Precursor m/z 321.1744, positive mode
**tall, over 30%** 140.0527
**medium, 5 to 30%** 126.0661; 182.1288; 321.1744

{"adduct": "[M+H]+", "candidate_formulas": "C16H24N4OS (+0.1 ppm), C13H25FN4O2S (-3.4 ppm), C9H21FN10S (+4.9 ppm); 14 CHNOPSFCl formulas within 5 ppm", "formula": "C16H24N4OS", "smiles": "c1(C)csc(C(C)(C)NC(=O)c2cc(C)n(C(C)(C)C)n2)n1", "instrument": "Orbitrap ID-X", "collision_energy": "NCE 20%"}
